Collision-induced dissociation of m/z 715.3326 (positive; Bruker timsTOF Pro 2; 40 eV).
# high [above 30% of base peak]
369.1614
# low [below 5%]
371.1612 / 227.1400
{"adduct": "[2M+Na]+", "formula": "C19H26N2O2S", "name": "1-(3-cyclopropylthiophene-2-carbonyl)-4-(piperidine-1-carbonyl)piperidine", "smiles": "O=C(C1CCN(C(=O)c2sccc2C2CC2)CC1)N1CCCCC1"}
